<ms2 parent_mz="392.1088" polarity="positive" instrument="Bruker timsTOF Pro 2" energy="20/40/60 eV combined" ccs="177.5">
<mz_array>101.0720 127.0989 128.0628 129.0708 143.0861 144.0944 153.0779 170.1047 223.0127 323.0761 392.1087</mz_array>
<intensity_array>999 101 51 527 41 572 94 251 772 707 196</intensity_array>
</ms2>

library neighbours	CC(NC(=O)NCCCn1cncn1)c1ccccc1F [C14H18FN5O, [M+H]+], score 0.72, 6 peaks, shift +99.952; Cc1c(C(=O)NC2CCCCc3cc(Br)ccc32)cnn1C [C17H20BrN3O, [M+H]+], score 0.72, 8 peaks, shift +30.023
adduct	[M+H]+
formula	C17H22BrN5O
fragments	323.0761 C15H20BrN2O+, 223.0127 C11H12Br+, 101.0720 C4H9N2O+
smiles	C(C(C)NC(=O)NC1CCCCc2cc(Br)ccc21)n1cncn1
